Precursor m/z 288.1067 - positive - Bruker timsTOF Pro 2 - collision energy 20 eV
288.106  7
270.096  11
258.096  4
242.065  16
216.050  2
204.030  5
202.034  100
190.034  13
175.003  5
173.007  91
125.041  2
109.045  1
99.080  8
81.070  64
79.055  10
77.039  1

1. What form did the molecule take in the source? [M+H]+
2. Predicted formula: C13H18FNO3S
3. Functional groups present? sulfonamide; benzene ring; aryl fluoride
4. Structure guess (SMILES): Cc1ccc(S(=O)(=O)NCCC2CCCO2)c(F)c1
5. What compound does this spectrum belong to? 2-fluoro-4-methyl-N-[2-(oxolan-2-yl)ethyl]benzene-1-sulfonamide
